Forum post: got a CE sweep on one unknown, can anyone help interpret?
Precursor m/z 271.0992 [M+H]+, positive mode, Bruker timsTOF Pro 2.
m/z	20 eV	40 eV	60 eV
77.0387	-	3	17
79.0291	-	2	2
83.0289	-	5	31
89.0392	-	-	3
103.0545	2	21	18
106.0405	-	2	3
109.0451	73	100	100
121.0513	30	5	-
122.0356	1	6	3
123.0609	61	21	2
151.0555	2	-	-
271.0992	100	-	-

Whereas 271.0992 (C14H12FN4O+) is the most intense fragment under gentle conditions, 109.0451 (C7H6F+) prevails under harsh ones.
fragments	123.0609 C8H8F+; 121.0513 C5H5N4+; 109.0451 C7H6F+; 103.0545 C8H7+; 77.0387 C6H5+
formula	C14H11FN4O
smiles	Fc1ccc(CCc2nc(-c3cnccn3)no2)cc1
